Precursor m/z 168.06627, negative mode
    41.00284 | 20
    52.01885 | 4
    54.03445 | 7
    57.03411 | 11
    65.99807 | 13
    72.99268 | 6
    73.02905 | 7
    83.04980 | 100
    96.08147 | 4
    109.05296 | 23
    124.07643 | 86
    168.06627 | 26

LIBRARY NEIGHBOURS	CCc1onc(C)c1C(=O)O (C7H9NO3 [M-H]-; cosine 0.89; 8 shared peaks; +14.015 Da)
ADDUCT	[M-H]-
CANDIDATE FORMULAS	C6H13F2NS (-0.8 ppm), C8H11NO3 (-2.1 ppm)
FORMULA	C8H11NO3
SMILES	Cc1noc(C(C)C)c1C(=O)O
INSTRUMENT	Orbitrap ID-X
COLLISION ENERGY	NCE 20
